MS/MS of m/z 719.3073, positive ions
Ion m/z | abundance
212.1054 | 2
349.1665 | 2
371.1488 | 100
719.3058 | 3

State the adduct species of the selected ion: [2M+Na]+. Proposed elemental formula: C20H20N4O2. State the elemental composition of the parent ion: C40H40N8NaO4+. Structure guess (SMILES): COc1ccccc1C1CCCCN1C(=O)c1nnc2ccccc2n1. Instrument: Bruker timsTOF Pro 2. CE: stepped 20/40/60 eV. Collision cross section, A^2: 265.3.
